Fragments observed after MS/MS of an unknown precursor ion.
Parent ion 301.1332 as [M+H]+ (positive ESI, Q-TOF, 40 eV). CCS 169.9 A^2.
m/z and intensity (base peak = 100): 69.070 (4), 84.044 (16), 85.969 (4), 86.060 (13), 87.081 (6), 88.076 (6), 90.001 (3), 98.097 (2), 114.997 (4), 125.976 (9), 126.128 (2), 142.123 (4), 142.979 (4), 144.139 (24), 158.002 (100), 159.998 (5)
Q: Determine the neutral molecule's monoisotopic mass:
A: 300.1256
Q: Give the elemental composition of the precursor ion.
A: C12H21N4O3S+
Q: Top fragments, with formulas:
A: 158.002 C4H4N3O2S+, 144.139 C8H18NO+, 125.976 C3N3OS+, 86.060 C4H8NO+, 84.044 C4H6NO+
Q: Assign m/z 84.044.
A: C4H6NO+
Q: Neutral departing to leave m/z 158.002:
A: C8H17NO
Q: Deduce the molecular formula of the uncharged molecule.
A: C12H20N4O3S
Q: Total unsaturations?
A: 5
Q: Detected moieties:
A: methoxy, urea
Q: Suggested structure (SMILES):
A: COc1nnc(NC(=O)N2CCCOC(C(C)C)C2)s1
